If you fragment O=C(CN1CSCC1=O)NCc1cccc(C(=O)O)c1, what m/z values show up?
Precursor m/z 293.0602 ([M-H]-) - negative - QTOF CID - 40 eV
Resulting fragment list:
- Dominant (over 30%): 72.9750 [C2HOS-], 188.0595 [C10H8N2O2-], 180.0462
- Intermediate (5 to 30%): 188.0659, 146.0611 [C9H8NO-]
